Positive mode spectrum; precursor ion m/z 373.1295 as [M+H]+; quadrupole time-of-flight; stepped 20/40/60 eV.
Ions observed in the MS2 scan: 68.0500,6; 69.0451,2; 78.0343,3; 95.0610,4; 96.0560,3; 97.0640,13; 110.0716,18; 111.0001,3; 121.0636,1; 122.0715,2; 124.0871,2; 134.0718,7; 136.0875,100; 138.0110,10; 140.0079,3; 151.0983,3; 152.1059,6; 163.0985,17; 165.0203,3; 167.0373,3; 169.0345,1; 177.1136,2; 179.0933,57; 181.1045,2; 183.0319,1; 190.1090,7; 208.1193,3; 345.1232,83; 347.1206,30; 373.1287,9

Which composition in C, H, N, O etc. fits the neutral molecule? C16H17ClN8O. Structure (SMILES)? Cc1nc2n(n1)CC(NC(=O)Cn1nnc(-c3ccc(Cl)cc3)n1)CC2.
